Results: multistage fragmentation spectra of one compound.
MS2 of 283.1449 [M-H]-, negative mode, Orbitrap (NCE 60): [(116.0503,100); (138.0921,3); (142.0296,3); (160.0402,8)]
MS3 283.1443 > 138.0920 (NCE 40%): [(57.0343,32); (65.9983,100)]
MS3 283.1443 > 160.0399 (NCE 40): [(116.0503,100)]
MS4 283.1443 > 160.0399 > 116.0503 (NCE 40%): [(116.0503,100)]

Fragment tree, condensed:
C17H19N2O2- -(C9H7NO)-> C8H12NO-
C17H19N2O2- -(C8H13N)-> C9H6NO2- -(CO2)-> C8H6N-
{"formula": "C17H20N2O2", "class": "Indoles and derivatives / Indolecarboxylic acids and derivatives", "smiles": "C1C(OC(=O)c2c[nH]c3ccccc23)CC2CCC1N2C", "name": "tropisetron"}
